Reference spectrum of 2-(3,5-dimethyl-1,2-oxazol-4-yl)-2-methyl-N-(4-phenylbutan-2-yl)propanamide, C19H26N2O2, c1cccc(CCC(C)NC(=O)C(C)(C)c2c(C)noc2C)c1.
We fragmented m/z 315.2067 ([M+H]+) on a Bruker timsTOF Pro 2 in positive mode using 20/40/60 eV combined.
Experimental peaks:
315.2077:999[C19H27N2O2+] 91.0549:708[C7H7+] 138.0918:391[C8H12NO+] 190.1596:209[C13H20N+] 98.0606:156[C5H8NO+] 96.0814:154[C6H10N+] 183.1133:152[C9H15N2O2+] 218.1545:131[C14H20NO+] 86.0608:77[C4H8NO+] 124.0760:34[C7H10NO+] 141.1029:20[C7H13N2O+]
CCS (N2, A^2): 174.6
